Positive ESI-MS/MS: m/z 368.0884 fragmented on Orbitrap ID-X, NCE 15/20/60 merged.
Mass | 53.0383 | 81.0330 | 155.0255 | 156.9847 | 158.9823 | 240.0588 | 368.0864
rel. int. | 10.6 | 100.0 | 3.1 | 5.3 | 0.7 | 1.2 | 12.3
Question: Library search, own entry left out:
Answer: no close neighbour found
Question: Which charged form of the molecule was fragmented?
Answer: [M+H]+
Question: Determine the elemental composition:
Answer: C18H19ClFNO2S
Question: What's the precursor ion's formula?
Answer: C18H20ClFNO2S+
Question: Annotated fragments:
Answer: 156.9847 C7H3ClFO+, 81.0330 C5H5O+, 53.0383 C4H5+
Question: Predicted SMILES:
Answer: O=C(c1c(F)cccc1Cl)N1CCC(CSCc2ccco2)CC1
